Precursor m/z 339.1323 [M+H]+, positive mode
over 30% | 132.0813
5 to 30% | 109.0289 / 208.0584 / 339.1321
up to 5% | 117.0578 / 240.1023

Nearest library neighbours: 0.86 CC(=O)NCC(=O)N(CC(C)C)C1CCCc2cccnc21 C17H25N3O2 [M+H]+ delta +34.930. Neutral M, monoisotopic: 338.1242. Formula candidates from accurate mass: C17H17F3N2O2 (+2.4 ppm), C17H20F2N2OS (-4.2 ppm), C10H14F4N8O (+7.0 ppm), C15H25F2O2PS (-9.1 ppm), C16H23N2O2PS (+9.6 ppm); 71 CHNOPSFCl formulas within 10 ppm. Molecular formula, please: C17H17F3N2O2. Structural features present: amide; pyridine; furan; trifluoromethyl. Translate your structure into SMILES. Cc1cc(C(=O)N(CC(F)(F)F)C2CCCc3cccnc32)co1. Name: 5-methyl-N-(5,6,7,8-tetrahydroquinolin-8-yl)-N-(2,2,2-trifluoroethyl)furan-3-carboxamide. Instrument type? Bruker timsTOF Pro 2. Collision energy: 20 eV. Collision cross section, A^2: 169.3.
